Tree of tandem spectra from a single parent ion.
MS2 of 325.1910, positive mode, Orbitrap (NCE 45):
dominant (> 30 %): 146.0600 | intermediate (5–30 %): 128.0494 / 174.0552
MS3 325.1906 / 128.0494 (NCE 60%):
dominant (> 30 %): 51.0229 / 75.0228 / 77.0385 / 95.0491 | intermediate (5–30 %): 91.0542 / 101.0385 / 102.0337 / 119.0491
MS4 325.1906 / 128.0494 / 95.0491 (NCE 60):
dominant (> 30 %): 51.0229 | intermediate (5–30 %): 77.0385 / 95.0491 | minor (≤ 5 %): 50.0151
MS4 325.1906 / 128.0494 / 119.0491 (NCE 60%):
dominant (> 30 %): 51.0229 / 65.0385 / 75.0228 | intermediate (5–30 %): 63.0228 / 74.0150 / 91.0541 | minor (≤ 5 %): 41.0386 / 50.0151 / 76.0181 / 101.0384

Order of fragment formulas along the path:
C20H25N2O2+, minus C11H19NO2 gives C9H6N+
{"adduct": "[M+H]+", "formula": "C20H24N2O2", "name": "1-[4-(oxan-4-yl)piperidine-1-carbonyl]isoquinoline", "smiles": "O=C(c1nccc2ccccc12)N1CCC(C2CCOCC2)CC1"}
